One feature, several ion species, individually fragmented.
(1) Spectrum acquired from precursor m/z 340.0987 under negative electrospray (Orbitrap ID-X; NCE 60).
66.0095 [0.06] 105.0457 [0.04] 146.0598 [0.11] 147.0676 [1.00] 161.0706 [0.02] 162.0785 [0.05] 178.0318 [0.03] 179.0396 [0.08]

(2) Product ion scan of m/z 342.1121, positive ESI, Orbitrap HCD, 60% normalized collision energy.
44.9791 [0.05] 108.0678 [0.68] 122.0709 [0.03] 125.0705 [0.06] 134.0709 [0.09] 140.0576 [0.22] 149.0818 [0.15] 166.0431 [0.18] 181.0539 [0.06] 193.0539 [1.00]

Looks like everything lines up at 341.1060 from 340.0987 as [M-H]-, 341.1048 from 342.1121 as [M+H]+ neutral.
Formula	C15H15N7OS
Fragments	from the [M+H]+ precursor, 193.0539 C8H9N4S+; 181.0539 C7H9N4S+; 166.0431 C7H8N3S+; 149.0818 C7H9N4+; 134.0709 C7H8N3+
Smiles	Cc1cc(C)n2nc(SCC(=O)NN=Cc3cccnc3)nc2n1
Name	2-[(5,7-dimethyl[1,2,4]triazolo[1,5-a]pyrimidin-2-yl)sulfanyl]-N'-(3-pyridinylmethylene)acetohydrazide
